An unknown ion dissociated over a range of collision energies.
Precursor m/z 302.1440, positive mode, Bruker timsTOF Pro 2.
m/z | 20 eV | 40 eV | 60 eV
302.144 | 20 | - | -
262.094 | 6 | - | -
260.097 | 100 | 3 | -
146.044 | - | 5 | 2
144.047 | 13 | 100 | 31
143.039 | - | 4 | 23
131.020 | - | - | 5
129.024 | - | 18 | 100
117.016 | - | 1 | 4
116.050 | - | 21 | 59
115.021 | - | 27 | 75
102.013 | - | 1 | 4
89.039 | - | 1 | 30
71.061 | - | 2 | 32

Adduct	[M+H]+
Formula	C15H19N5S
Smiles	CC(C)n1c(SCc2ccccc2C#N)nnc1N(C)C
